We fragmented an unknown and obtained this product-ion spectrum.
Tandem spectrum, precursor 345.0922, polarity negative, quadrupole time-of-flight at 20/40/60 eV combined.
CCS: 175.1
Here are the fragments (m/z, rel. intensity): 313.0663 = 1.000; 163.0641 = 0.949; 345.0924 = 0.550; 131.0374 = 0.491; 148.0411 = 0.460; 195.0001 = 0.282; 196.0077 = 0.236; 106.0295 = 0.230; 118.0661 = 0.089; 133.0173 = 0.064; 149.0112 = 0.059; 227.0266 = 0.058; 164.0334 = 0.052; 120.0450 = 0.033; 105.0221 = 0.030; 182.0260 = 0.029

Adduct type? [M-H]-
Write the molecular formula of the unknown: C17H18N2O4S
Suggested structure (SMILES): c1ccc2c(c1)CCN2S(=O)(=O)c1ccc(NC(C)=O)c(OC)c1
